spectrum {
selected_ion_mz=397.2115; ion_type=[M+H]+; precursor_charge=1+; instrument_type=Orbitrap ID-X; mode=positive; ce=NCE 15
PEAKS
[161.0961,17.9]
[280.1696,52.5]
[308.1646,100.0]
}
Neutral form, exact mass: 396.2049. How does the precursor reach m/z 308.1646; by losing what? C3H7NO2. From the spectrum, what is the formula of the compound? C23H28N2O4. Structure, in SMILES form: COC(=O)CNC(=O)C(Cc1ccccc1)NC(=O)c1ccc(C(C)(C)C)cc1.
